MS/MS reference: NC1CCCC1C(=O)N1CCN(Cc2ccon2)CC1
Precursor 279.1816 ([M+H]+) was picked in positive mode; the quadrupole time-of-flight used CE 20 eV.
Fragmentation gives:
pic 85.0760 / 3 = C4H9N2+
pic 97.0757 / 2 = C5H9N2+
pic 99.0920 / 31 = C5H11N2+
pic 101.1076 / 13 = C5H13N2+
pic 110.0605 / 13 = C6H8NO+
pic 112.0759 / 11 = C6H10NO+
pic 126.0921 / 5 = C7H12NO+
pic 167.1187 / 5 = C9H15N2O+
pic 168.1137 / 100 = C8H14N3O+
pic 179.1179 / 4 = C10H15N2O+
pic 192.1498 / 4 = C11H18N3+
pic 210.1610 / 49 = C11H20N3O+
pic 261.1710 / 6 = C14H21N4O+
pic 262.1549 / 9 = C14H20N3O2+
pic 279.1823 / 68 = C14H23N4O2+
Collision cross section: 160.3
